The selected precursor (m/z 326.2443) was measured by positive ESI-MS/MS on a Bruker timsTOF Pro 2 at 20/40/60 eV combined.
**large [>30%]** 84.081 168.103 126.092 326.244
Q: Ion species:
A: [M+H]+
Q: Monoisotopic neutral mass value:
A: 325.2365
Q: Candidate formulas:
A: C17H31N3O3 (+1.5 ppm), C15H33F2N3S (+2.1 ppm), C12H29F2N7O (-9.7 ppm); 13 CHNOPSFCl formulas within 10 ppm
Q: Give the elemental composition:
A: C17H31N3O3
Q: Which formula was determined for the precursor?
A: C17H32N3O3+
Q: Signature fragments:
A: 84.081 = tetrahydropyridinium (piperidine type)
Q: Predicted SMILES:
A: CC(=O)N1CCCCC1CC(=O)N1CCN(CC(C)(C)O)CC1
